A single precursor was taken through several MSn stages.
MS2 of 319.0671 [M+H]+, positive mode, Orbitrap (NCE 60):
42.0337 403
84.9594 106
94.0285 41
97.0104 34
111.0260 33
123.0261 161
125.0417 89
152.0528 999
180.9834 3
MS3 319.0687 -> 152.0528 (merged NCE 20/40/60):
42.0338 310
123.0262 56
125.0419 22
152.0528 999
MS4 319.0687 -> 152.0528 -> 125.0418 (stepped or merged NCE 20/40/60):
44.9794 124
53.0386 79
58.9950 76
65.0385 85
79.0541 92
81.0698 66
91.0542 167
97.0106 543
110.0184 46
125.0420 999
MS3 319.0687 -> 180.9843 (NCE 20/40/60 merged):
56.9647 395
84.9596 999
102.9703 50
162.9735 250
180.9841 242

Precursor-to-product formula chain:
C14H15N4OS2+ -(C6H5N3OS)-> C8H10NS+ -(CHN)-> C7H9S+
{"formula": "C14H14N4OS2", "smiles": "Cc1cc(=O)n2nc(CN3CCc4sccc4C3)sc2n1"}
